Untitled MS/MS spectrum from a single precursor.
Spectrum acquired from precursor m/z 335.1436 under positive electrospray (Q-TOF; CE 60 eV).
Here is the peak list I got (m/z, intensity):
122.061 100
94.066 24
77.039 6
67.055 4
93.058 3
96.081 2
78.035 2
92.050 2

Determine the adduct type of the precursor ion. [M+H]+. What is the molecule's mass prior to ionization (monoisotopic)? 334.1351. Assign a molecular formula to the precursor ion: C17H23N2O3S+. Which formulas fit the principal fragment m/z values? 122.061 C7H8NO+; 94.066 C6H8N+; 77.039 C6H5+. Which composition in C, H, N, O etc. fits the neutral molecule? C17H22N2O3S. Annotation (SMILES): Cc1ccc(S(=O)(=O)CC(C)NC(=O)c2ccc(C)n2C)cc1.
